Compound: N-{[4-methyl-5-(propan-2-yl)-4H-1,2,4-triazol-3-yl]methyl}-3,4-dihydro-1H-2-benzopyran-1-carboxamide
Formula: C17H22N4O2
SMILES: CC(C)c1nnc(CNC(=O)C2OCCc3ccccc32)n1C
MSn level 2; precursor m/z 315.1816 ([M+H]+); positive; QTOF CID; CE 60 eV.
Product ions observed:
m/z Int. assignment
77.039 37.7 C6H5+
79.054 44.8 C6H7+
84.081 5.5
91.055 19.3 C7H7+
103.055 35.8 C8H7+
105.070 100.0 C8H9+
110.071 5.0 C5H8N3+
111.079 16.1
115.054 30.7 C9H7+
124.087 19.4 C6H10N3+
126.103 8.6 C6H12N3+
133.065 78.9 C9H9O+
138.103 10.4 C7H12N3+
139.099 6.3 C6H11N4+
Ion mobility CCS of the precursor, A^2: 177.4
